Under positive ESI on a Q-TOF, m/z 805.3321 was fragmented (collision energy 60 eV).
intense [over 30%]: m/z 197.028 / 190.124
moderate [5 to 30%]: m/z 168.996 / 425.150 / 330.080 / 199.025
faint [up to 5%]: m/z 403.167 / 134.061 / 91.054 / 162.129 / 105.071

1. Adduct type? [2M+H]+
2. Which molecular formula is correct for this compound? C21H26N2O4S
3. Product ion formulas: 197.028 C9H9O3S+, 190.124 C12H16NO+, 168.996 C7H5O3S+
4. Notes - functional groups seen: amide, sulfone, benzene ring
5. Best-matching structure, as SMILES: CCC(C)NC(=O)c1ccc(CNC(=O)c2ccccc2S(=O)(=O)CC)cc1
6. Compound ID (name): N-(butan-2-yl)-4-({[2-(ethanesulfonyl)phenyl]formamido}methyl)benzamide
